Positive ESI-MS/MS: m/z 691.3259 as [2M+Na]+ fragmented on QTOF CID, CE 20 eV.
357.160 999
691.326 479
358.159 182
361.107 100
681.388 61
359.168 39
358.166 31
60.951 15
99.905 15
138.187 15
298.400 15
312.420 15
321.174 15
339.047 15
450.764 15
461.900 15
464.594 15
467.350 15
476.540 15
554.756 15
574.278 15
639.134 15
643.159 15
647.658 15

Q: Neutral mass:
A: 334.1693
Q: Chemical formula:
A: C18H23FN2O3
